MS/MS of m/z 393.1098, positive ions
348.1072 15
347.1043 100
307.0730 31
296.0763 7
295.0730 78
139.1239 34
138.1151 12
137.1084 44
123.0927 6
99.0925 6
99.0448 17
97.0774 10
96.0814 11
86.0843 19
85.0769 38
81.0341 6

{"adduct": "[M+H]+", "neutral_mass": "392.1018", "candidate_formulas": "C16H19F3N2O4S (+1.9 ppm), C14H22ClN4O5P (+2.3 ppm), C14H16N8O4S (+2.6 ppm), C15H30Cl2O3S2 (+3.0 ppm), C24H18F2OS (-5.4 ppm); 183 CHNOPSFCl formulas within 10 ppm", "formula": "C16H19F3N2O4S", "fragments": "347.1043 C15H18F3N2O2S+; 307.0730 C12H14F3N2O2S+; 295.0730 C11H14F3N2O2S+; 139.1239 C8H15N2+; 99.0448 C5H7O2+; 96.0814 C6H10N+; 86.0843 C4H10N2+; 85.0769 C4H9N2+", "neutral_losses": "CH2O2 (formic acid (or H2O + CO)) to 347.1043", "smiles": "O=C(O)C(C1CC1)N1CCN(S(=O)(=O)c2cccc(C(F)(F)F)c2)CC1", "instrument": "Bruker timsTOF Pro 2", "collision_energy": "40 eV", "ccs": "188.4"}
